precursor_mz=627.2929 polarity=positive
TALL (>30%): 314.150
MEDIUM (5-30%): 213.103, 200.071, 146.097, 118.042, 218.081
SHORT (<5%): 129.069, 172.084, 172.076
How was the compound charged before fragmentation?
[2M+H]+
Formula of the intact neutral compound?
C17H19N3O3
Which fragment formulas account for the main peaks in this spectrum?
314.150 C17H20N3O3+; 213.103 C13H13N2O+; 200.071 C12H10NO2+
Structure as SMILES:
Cc1cc(C)n(Cc2ccc(C(=O)NC3(C(=O)O)CC3)cc2)n1
Instrument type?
Bruker timsTOF Pro 2
Which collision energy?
stepped 20/40/60 eV
Collision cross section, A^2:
245.7
